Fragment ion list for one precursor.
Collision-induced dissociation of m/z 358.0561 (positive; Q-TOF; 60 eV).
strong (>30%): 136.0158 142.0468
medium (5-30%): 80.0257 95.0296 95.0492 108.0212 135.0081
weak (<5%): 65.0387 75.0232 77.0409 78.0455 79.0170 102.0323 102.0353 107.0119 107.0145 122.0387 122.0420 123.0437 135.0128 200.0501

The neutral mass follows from [M+H]+ as 358.0561 - 1.0073 = 357.0488 Da.
Elemental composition C15H13F2NO5S (+1.6 ppm, RDBE 9), picked from 126 formulas within 10 ppm.
The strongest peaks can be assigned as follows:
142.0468 C7H6F2N+, loss of C8H8O5S
136.0158 C7H4O3+, loss of C8H10F2NO2S
135.0081 C7H3O3+, loss of C8H11F2NO2S
95.0492 C6H7O+, loss of C9H7F2NO4S
95.0296 C6H4F+, loss of C9H10FNO5S
75.0232 C6H3+, loss of C9H11F2NO5S
Annotated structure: 5-[(2,6-difluorophenyl)(methyl)sulfamoyl]-2-methoxybenzoic acid (C15H13F2NO5S), COc1ccc(S(=O)(=O)N(C)c2c(F)cccc2F)cc1C(=O)O
